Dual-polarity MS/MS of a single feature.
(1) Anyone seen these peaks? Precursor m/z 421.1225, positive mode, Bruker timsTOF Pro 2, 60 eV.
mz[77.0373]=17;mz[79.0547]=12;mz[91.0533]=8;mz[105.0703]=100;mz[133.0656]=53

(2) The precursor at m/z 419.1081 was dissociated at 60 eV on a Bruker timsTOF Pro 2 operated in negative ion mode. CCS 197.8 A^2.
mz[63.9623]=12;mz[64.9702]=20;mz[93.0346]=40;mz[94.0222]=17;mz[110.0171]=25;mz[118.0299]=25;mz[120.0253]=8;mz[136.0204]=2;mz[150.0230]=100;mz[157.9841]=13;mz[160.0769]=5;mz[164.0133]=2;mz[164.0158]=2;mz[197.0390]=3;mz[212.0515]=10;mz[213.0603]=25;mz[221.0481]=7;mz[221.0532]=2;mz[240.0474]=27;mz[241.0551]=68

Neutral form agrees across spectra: 420.1152 from 421.1225 as [M+H]+, 420.1154 from 419.1081 as [M-H]-.
Molecular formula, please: C20H21FN2O5S. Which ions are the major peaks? from the [M-H]- precursor, 240.0474 C14H7FNO2-, 150.0230 C4H8NO3S-, 118.0299 C7H4NO-, 93.0346 C6H5O-, 64.9702 HO2S-. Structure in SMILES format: O=C(NC1CCOc2ccccc21)c1ccc(F)c(S(=O)(=O)N2CCOCC2)c1.
